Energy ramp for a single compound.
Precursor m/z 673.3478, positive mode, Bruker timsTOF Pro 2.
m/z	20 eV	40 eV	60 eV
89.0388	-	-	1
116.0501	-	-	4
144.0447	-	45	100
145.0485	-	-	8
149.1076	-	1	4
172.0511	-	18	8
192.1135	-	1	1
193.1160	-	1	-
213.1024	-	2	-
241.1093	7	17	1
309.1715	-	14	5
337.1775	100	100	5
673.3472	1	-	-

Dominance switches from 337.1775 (C18H21N6O+) to 144.0447 (C9H6NO+) across the collision energy range.
Ionized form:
[2M+H]+
Best-fit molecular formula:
C18H20N6O
Top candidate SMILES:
Cc1n[nH]c(C)c1C1CCCN1C(=O)c1ccc(-n2ccnn2)cc1
